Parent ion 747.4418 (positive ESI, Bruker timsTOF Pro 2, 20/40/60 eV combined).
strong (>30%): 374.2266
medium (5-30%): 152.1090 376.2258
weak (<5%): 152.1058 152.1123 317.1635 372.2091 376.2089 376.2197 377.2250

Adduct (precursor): [2M+H]+. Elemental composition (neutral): C21H31N3OS. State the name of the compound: 2-[1-(1-cyclopropylpiperidine-4-carbonyl)piperidin-3-yl]-4,5,6,7-tetrahydro-1,3-benzothiazole. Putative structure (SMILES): O=C(C1CCN(C2CC2)CC1)N1CCCC(c2nc3c(s2)CCCC3)C1.
